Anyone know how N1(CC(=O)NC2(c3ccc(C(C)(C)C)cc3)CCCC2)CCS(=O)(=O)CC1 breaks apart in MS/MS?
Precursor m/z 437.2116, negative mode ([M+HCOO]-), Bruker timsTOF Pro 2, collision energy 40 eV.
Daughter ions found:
>30%	273.197 [C17H25N2O-],299.213 [C19H27N2O-],327.244 [C21H31N2O-]
<5%	78.988 [CH3O2S-],285.197 [C18H25N2O-]
